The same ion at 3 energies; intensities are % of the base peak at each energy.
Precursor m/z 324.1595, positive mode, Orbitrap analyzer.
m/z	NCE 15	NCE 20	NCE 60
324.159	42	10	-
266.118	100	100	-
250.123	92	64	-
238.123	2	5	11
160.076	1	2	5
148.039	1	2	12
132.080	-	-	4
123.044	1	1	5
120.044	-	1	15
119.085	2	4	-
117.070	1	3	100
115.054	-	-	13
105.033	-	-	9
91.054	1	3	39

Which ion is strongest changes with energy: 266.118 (C17H16NO2+) at the low end, 117.070 (C9H9+) at the high end.
ADDUCT	[M+H]+
FRAGMENTS	266.118 C17H16NO2+, 250.123 C17H16NO+, 238.123 C16H16NO+, 148.039 C8H6NO2+, 120.044 C7H6NO+, 117.070 C9H9+, 115.054 C9H7+, 91.054 C7H7+
FORMULA	C20H21NO3
SMILES	O=C(Nc1cccc(C2OCCCO2)c1)C1(c2ccccc2)CC1
NAME	N-[3-(1,3-dioxan-2-yl)phenyl]-1-phenylcyclopropanecarboxamide
